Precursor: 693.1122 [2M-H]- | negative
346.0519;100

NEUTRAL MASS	347.0594
FORMULA	C14H18ClNO5S
INSTRUMENT	Bruker timsTOF Pro 2
COLLISION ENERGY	20 eV
CCS	242.2
